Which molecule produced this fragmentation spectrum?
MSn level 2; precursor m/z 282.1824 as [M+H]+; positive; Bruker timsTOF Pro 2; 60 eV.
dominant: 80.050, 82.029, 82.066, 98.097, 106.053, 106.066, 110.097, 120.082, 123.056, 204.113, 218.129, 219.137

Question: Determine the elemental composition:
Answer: C14H23N3O3
Question: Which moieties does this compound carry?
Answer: alcohol; methoxy; pyrrolidine; pyrimidine
Question: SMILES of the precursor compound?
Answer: COCc1nc(OC)cc(N2CC(C)C(C)(CO)C2)n1
